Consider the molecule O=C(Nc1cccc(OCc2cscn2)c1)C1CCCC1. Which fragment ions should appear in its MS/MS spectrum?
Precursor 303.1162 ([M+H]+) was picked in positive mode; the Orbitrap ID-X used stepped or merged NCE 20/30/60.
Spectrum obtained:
Peak m/z | rel. int. (%)
--- | ---
41.0385 | 3
44.9792 | 9
62.0184 | 3
69.0698 | 74
70.9947 | 58
97.0649 | 12
98.0058 | 57
116.0163 | 79
122.0600 | 3
146.0600 | 3
207.0589 | 100
217.0433 | 3
285.1062 | 15
303.1167 | 37
